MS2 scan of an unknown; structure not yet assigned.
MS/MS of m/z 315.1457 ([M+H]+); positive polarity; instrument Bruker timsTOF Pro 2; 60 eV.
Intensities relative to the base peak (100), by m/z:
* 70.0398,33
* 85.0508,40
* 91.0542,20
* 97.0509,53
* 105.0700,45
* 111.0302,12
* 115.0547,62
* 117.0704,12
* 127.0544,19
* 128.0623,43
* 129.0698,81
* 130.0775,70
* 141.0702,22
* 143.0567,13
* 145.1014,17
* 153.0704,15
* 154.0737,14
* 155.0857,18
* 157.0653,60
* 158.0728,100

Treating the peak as [M+H]+ leaves a neutral of 315.1457 - 1.0073 = 314.1384 Da.
Of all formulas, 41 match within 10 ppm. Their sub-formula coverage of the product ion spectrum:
C16H18N4O3 +1.7 ppm, 100%
C10H19N8O2P +5.0 ppm, 100%
C9H15FN10O2 +6.6 ppm, 100%
C14H17F3N4O +9.5 ppm, 94%
C11H16F2N8O -9.8 ppm, 98%
Equal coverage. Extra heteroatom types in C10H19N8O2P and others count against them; C16H18N4O3 stands (+1.7 ppm, RDBE 10).
Fragment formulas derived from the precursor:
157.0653 C11H9O+, loss of C5H10N4O2
130.0775 C10H10+, loss of C6H9N4O3
129.0698 C10H9+, loss of C6H10N4O3
115.0547 C9H7+, loss of C7H12N4O3
97.0509 C3H5N4+, loss of C13H14O3
Substructures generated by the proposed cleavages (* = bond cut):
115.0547 *C(*)c1ccc(C)c(C)c1
97.0509 *Cn1cnc(N*)n1
The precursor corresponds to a C16H18N4O3 species with structure c1(C2CC2C(=O)Nc2ncn(CC(=O)O)n2)ccc(C)c(C)c1.
